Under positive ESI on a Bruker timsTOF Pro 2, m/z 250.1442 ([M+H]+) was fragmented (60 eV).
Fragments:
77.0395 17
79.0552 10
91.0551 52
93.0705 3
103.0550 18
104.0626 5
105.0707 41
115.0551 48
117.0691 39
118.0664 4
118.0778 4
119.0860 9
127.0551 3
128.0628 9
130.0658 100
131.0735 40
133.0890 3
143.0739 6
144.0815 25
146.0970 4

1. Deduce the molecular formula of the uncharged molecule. C14H19NO3
2. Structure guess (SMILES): Cc1ccccc1C1CN(CC(=O)O)C(C)CO1
3. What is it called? 2-[5-methyl-2-(2-methylphenyl)morpholin-4-yl]acetic acid
